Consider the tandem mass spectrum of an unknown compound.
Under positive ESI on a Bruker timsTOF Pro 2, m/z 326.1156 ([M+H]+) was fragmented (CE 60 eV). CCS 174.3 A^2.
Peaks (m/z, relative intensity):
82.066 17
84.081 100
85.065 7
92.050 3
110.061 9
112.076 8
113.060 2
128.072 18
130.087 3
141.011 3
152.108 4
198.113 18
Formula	C16H20ClNO4
Rdbe	7
Smiles	CC1(C(=O)O)CCN(C(=O)CCCOc2ccccc2Cl)C1
